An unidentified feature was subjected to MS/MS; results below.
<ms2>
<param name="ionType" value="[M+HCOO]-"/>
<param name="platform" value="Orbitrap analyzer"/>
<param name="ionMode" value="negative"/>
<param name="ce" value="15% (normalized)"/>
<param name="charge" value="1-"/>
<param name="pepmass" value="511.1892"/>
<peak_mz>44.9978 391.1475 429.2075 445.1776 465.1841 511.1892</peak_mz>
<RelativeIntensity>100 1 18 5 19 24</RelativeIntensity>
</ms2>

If [M+HCOO]- is correct, the neutral compound is 511.1892 - 44.9982 = 466.1910 Da.
Mass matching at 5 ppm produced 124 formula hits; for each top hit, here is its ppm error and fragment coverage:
C27H31O5P +0.2 ppm, 100%
C28H31ClO4 -0.2 ppm, 100%
C25H32ClFO5 -2.6 ppm, 100%
Peak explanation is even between C25H32ClFO5 and C27H31O5P. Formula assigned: C25H32ClFO5 (-2.6 ppm, RDBE 9).
Annotated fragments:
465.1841 C25H31ClFO5-, loss of formic acid from the adduct (CH2O2)
445.1776 C25H30ClO5-, loss of CH3FO2
429.2075 C25H30FO5-, loss of CH3ClO2
44.9978 CHO2-, loss of C25H32ClFO5
Annotation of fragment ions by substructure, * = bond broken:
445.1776 *C12C(O)CC3(C)C(CC(C)C3(OC(=O)CC)C(=O)CCl)C1CCC1=CC(=O)C=CC12C
429.2075 *CC(=O)C1(OC(=O)CC)C(C)CC2C3CCC4=CC(=O)C=CC4(C)C3(F)C(O)CC21C
What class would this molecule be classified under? Steroids and steroid derivatives / Pregnane steroids
Answer: Clobetasol propionate; C25H32ClFO5; CCC(=O)OC1(C(=O)CCl)C(C)CC2C3CCC4=CC(=O)C=CC4(C)C3(F)C(O)CC21C
